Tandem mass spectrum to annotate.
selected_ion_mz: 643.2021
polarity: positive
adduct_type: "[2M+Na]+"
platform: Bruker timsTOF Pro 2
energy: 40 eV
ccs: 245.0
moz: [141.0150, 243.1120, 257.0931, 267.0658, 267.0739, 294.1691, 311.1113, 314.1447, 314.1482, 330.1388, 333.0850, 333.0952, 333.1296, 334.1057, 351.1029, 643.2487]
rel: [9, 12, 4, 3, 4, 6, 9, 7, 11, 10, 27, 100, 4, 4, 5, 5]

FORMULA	C16H14N4O3
SMILES	CCOc1ncccc1C(=O)Nc1ccc(-c2nnco2)cc1
